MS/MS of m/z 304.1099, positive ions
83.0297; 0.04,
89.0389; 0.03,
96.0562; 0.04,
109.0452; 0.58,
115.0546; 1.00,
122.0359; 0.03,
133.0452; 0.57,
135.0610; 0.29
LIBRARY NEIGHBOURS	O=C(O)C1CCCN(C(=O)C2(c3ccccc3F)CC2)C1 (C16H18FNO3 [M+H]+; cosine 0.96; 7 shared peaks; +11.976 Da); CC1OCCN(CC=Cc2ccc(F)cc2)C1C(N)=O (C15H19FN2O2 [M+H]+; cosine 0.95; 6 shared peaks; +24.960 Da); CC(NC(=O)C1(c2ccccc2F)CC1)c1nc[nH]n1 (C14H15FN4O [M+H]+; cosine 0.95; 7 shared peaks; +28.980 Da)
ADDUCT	[M+H]+
CANDIDATE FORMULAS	C7H16ClF2N7O2 (+1.4 ppm), C15H14FN3O3 (+2.3 ppm), C12H21ClF3NS (-3.0 ppm), C7H19ClFN7OS (-6.0 ppm), C12H18FN3O3S (-8.8 ppm); 46 CHNOPSFCl formulas within 10 ppm
FORMULA	C15H14FN3O3
DIAGNOSTIC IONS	109.0452 = fluorobenzyl
GROUPS	carboxylic acid; amide; benzene ring; pyrazole; aryl fluoride
SMILES	O=C(O)Cn1ccc(NC(=O)C2(c3ccccc3F)CC2)n1
INSTRUMENT	Bruker timsTOF Pro 2
COLLISION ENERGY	60 eV
CCS	171.1
